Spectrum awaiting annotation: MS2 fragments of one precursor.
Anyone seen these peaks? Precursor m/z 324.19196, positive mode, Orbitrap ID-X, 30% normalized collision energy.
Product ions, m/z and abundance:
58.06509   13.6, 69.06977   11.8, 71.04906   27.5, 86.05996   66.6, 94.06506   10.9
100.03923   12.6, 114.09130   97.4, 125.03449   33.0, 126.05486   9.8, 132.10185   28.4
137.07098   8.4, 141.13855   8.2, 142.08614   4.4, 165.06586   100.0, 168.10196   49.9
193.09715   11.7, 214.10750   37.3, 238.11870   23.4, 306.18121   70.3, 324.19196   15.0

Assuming [M+H]+, subtracting the adduct gives 324.19196 - 1.0073 = 323.1847 Da for the neutral.
Only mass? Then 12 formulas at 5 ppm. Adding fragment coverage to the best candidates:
C16H25N3O4 +0.5 ppm, 100%
C14H27F2N3OS +1.2 ppm, 59%
C9H25N9O2S -1.6 ppm, 66%
C10H26N7O3P +3.7 ppm, 58%
In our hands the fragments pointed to C16H25N3O4: +0.5 ppm, RDBE 6.
Main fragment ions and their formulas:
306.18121 C16H24N3O3+, loss of water (H2O)
238.11870 C11H16N3O3+, loss of C5H10O
168.10196 C9H14NO2+, loss of C7H12N2O2
165.06586 C8H9N2O2+, loss of C8H17NO2
132.10185 C6H14NO2+, loss of C10H12N2O2
125.03449 C5H5N2O2+, loss of C11H21NO2
114.09130 C6H12NO+, loss of C10H14N2O3
86.05996 C4H8NO+, loss of C12H18N2O3
71.04906 C4H7O+, loss of C12H19N3O3
Cleaved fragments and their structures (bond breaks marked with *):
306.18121 *CCC1COCCN1C(=O)CCc1nc(C2CCCC2)no1
238.11870 *CCC1COCCN1C(=O)CCc1nc(*)no1
168.10196 *CCC(=O)N1CCOCC1CC*
132.10185 *N1CCOCC1CCO
Our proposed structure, O=C(CCc1nc(C2CCCC2)no1)N1CCOCC1CCO, matches the formula C16H25N3O4.
